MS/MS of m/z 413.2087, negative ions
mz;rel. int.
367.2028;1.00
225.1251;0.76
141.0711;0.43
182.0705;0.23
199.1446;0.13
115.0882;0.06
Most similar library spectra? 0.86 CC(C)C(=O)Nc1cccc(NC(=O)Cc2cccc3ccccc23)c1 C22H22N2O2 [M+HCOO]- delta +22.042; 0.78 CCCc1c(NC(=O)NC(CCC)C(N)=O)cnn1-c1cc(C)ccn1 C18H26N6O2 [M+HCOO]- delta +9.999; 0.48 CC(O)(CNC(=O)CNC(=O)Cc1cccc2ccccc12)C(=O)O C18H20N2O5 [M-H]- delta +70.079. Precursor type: [M+HCOO]-. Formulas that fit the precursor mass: C22H28N2O3 (+1.4 ppm), C16H29N6O2P (+4.2 ppm), C12H26F6N6 (-4.9 ppm), C20H27F3N2O (+8.0 ppm); 47 CHNOPSFCl formulas within 10 ppm. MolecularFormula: C22H28N2O3. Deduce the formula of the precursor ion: C23H29N2O5-. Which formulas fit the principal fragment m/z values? 367.2028 C22H27N2O3-; 225.1251 C11H17N2O3-; 199.1446 C10H19N2O2-; 182.0705 C8H10N2O3-; 141.0711 C11H9-. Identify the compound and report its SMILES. CC(C)C(NC(=O)Cc1cccc2ccccc12)C(=O)NCC1CCCO1. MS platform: Bruker timsTOF Pro 2. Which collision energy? stepped 20/40/60 eV. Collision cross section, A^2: 200.3.
